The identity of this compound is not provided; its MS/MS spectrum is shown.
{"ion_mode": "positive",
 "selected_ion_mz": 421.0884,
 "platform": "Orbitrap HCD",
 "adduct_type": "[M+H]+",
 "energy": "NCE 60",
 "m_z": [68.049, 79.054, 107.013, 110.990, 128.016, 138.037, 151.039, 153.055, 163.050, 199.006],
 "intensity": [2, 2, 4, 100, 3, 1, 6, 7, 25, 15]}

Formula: C19H20N2O5S2
Smiles: O=C(NC1CC2CC1CN2S(=O)(=O)c1ccc2c(c1)OCCO2)c1cccs1
